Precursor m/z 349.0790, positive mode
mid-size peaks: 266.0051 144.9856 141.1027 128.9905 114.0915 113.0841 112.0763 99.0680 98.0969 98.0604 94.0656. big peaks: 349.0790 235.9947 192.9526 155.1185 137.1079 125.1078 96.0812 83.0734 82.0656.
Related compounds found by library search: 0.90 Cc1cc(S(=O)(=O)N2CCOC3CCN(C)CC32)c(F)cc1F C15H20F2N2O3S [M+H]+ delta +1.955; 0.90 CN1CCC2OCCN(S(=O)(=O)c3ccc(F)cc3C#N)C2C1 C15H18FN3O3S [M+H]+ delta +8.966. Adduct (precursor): [M+H]+. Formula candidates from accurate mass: C14H18ClFN2O3S (+1.9 ppm), C10H16F4N4OS2 (+4.5 ppm), C22H17ClS (-6.4 ppm); 119 CHNOPSFCl formulas within 10 ppm. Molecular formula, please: C14H18ClFN2O3S. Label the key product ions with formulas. 235.9947 C8H8ClFNO2S+, 192.9526 C6H3ClFO2S+, 155.1185 C8H15N2O+, 137.1079 C8H13N2+, 125.1078 C7H13N2+, 96.0812 C6H10N+, 83.0734 C5H9N+, 82.0656 C5H8N+. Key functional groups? tertiary amine; sulfonamide; benzene ring; piperidine; morpholine; aryl fluoride; aryl chloride. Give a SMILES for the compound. CN1CCC2OCCN(S(=O)(=O)c3c(F)cccc3Cl)C2C1. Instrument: Bruker timsTOF Pro 2. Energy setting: 40 eV. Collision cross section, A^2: 174.9.
